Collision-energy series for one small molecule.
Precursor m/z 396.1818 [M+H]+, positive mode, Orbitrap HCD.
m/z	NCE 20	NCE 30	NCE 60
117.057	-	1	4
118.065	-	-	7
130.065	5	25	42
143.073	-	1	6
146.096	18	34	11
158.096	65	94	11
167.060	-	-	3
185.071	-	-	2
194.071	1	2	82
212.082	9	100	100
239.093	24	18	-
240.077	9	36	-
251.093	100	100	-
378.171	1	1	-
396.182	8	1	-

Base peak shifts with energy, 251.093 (C14H11N4O+) first, then 212.082 (C12H10N3O+) at the top of the ramp.
1. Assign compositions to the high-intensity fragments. 251.093 C14H11N4O+; 239.093 C13H11N4O+; 212.082 C12H10N3O+; 194.071 C12H8N3+; 158.096 C11H12N+; 146.096 C10H12N+; 130.065 C9H8N+
2. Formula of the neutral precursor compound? C24H21N5O
3. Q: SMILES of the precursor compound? O=C(c1cc(-c2cnc3[nH]ccc3c2)ccn1)N1CC2(CCC2)C1c1cccnc1
